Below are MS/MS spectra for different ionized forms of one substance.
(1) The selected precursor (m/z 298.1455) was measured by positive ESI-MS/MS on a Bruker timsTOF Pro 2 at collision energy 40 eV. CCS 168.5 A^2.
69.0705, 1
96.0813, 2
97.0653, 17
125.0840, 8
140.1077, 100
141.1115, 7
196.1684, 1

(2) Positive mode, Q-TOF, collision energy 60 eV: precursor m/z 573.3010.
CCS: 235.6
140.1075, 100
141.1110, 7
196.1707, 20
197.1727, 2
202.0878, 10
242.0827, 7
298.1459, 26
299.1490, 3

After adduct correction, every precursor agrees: 275.1563 from 298.1455 as [M+Na]+; 275.1559 from 573.3010 as [2M+Na]+.
1. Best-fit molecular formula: C13H25NO3S
2. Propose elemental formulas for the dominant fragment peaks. from the [2M+Na]+ precursor, 298.1459 C13H25NNaO3S+; 242.0827 C9H17NNaO3S+; 202.0878 C7H17NNaO2S+; 196.1707 C12H22NO+; 140.1075 C8H14NO+
3. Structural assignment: CC1(C)CC1C(=O)N(CCS(C)(=O)=O)C(C)(C)C
4. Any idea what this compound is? N-tert-butyl-N-(2-methanesulfonylethyl)-2,2-dimethylcyclopropane-1-carboxamide
